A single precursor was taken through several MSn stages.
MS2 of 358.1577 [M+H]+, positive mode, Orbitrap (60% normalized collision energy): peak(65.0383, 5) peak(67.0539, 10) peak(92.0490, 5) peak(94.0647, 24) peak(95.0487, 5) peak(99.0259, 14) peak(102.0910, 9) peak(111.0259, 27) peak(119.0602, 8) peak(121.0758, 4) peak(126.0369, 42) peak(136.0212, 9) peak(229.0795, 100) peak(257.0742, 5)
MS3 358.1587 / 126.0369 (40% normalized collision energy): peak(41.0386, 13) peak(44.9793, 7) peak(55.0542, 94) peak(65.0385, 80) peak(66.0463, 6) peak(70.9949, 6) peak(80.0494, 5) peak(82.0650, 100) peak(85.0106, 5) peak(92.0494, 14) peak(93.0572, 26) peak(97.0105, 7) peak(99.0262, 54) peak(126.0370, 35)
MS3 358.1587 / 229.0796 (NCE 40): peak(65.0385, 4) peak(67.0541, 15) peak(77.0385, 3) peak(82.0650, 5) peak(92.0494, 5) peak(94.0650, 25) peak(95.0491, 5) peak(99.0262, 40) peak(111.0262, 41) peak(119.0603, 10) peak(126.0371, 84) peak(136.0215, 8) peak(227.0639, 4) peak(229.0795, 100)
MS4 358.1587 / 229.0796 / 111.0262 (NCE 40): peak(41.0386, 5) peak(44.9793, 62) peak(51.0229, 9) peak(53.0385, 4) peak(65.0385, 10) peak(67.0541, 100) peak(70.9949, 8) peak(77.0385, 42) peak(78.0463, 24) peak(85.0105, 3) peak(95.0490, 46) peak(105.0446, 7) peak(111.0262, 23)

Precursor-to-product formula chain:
C19H24N3O2S+, minus C13H16N2O2 gives C6H8NS+
C19H24N3O2S+, minus C6H11NO2 gives C13H13N2S+
Based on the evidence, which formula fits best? C19H23N3O2S
Connectivity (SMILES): CC1CN(C(=O)C2CCCc3sc(Nc4ccccc4)nc32)CCO1
